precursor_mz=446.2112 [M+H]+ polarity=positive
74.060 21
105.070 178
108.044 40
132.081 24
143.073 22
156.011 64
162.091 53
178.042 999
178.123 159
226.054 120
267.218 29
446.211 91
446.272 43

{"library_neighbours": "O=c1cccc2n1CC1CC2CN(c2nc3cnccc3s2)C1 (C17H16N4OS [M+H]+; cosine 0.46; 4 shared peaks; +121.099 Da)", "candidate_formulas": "C23H31N3O4S (+0.9 ppm), C13H32N7O8P (-2.4 ppm), C16H25F6N7O (+3.2 ppm), C24H32NO5P (+4.7 ppm), C23H34ClF2NOS (+4.8 ppm); 72 CHNOPSFCl formulas within 5 ppm", "formula": "C23H31N3O4S", "groups": "amide; tertiary amine; sulfonamide; benzene ring; morpholine", "smiles": "CC(C)C(=O)Nc1ccc(S(=O)(=O)NCCCN2CCOC(c3ccccc3)C2)cc1", "instrument": "Orbitrap ID-X", "collision_energy": "stepped or merged NCE 20/30/45/60"}
